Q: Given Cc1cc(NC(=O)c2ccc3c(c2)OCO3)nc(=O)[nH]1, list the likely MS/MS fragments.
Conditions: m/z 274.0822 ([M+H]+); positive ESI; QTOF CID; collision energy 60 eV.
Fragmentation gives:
149.024 (458), 121.029 (999), 65.040 (140)
